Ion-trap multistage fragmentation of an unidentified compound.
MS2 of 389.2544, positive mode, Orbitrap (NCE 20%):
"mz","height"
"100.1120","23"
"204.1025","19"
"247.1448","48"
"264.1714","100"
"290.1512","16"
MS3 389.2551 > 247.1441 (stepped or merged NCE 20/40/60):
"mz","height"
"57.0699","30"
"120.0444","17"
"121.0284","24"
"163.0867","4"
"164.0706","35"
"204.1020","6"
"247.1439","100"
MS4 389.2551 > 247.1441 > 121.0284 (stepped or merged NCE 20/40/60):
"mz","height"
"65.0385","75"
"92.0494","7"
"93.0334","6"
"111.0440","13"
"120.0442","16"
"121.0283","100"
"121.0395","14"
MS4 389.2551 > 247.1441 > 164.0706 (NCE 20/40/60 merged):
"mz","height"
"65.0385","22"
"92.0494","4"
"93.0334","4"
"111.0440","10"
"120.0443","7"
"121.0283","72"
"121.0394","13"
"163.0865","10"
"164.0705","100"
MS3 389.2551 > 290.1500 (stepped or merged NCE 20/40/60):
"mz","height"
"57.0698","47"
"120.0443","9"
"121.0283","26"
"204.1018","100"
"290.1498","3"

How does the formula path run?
C21H33N4O3+ -(C7H14N2O)-> C14H19N2O2+
C21H33N4O3+ -(C6H13N)-> C15H20N3O3+
Q: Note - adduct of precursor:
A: [M+H]+
Q: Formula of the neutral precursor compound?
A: C21H32N4O3
Q: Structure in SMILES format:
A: CC(C)(C)C(=O)Nc1ccc(C(=O)NCCNC(=O)NC2CCCCC2)cc1
Q: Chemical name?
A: N-(2-(3-cyclohexylureido)ethyl)-4-pivalamidobenzamide
